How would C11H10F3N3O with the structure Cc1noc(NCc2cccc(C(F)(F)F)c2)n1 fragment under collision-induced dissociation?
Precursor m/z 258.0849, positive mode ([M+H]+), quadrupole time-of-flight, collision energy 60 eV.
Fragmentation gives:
mz: 83.029,89.039,90.046,99.023,109.045,119.030,139.036,159.042
INTENSITY: 135,55,34,134,999,205,67,218
ion: -,C7H5+,-,-,C7H6F+,-,-,C8H6F3+
CCS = 151.1
